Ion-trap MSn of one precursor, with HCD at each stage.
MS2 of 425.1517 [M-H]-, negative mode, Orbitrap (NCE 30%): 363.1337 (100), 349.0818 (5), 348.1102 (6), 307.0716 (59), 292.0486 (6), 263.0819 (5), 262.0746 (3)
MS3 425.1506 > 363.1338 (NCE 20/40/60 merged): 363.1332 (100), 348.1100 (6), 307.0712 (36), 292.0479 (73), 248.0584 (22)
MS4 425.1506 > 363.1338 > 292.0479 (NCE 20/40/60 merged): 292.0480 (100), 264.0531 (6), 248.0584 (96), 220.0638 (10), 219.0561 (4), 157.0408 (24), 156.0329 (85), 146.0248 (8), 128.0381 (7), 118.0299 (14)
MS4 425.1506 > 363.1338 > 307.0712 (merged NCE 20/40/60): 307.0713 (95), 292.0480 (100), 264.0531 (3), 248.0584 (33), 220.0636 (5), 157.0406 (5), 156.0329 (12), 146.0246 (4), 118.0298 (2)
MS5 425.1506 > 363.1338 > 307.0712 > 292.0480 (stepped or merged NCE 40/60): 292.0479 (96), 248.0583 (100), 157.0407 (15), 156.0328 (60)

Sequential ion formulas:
C23H22FN2O5- -(C2H3FO)-> C21H19N2O4- -(C4H8)-> C17H11N2O4- -(CH3)-> C16H8N2O4-
1. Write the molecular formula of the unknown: C23H23FN2O5
2. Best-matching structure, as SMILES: COc1ccc2c(c1)c(C(=O)Nc1cc(C(=O)OC(C)(C)C)ccc1F)cn2C(C)=O
3. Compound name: CBP/p300-IN-1
